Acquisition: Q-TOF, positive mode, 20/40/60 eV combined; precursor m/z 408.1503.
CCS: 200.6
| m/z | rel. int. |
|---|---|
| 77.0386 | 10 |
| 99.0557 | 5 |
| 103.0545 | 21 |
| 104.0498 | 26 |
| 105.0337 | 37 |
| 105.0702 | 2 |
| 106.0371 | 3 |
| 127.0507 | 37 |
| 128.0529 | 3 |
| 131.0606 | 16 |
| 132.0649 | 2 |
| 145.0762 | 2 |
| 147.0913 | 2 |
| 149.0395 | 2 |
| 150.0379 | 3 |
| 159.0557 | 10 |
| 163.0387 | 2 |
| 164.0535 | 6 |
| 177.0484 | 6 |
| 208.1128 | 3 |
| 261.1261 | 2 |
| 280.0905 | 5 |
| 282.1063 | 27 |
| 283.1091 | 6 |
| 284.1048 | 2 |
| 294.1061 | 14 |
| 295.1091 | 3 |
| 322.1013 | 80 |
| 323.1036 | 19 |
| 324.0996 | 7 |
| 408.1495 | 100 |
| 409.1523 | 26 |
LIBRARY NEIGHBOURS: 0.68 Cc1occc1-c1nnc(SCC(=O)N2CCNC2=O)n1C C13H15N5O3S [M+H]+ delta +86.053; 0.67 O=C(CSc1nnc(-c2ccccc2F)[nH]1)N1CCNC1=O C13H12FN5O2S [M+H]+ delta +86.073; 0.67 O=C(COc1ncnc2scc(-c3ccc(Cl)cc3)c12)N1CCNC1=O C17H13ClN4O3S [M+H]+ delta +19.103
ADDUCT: [M+H]+
CANDIDATE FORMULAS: C16H27FN3O4PS (-3.4 ppm), C21H21N5O2S (+3.5 ppm), C15H23ClF5N3O2 (+7.7 ppm); 150 CHNOPSFCl formulas within 10 ppm
FORMULA: C21H21N5O2S
DIAGNOSTIC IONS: 77.0386 = phenyl
GROUPS: amide, imide, urea, thioether, benzene ring
NAME: 1-(2-{[4-(3,4-dimethylphenyl)-5-phenyl-4H-1,2,4-triazol-3-yl]sulfanyl}acetyl)imidazolidin-2-one
SMILES: c1(-c2ccccc2)nnc(SCC(=O)N2CCNC2=O)n1-c1ccc(C)c(C)c1
